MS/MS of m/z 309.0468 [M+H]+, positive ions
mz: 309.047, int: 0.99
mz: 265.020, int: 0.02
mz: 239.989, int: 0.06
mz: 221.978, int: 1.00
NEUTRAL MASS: 308.0386
FORMULA: C14H13ClN2O2S
SMILES: c1(C(=O)N2CCOCC2)csc(-c2cccc(Cl)c2)n1
INSTRUMENT: Bruker timsTOF Pro 2
COLLISION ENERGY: 20 eV
CCS: 169.3
